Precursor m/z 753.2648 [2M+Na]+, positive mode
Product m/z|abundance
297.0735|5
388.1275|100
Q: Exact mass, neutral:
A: 365.1376
Q: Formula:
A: C20H19N3O4
Q: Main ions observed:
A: 388.1275 C20H19N3NaO4+
Q: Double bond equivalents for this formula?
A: 13
Q: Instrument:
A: Bruker timsTOF Pro 2
Q: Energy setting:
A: 20/40/60 eV combined
Q: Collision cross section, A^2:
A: 262.2
